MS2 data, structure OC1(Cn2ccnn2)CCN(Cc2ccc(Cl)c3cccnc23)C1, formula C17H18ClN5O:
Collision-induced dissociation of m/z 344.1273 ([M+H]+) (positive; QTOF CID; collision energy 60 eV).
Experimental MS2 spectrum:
191.039   3
176.027   81
150.012   3
141.058   100
140.051   8
114.047   5
CCS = 174.9
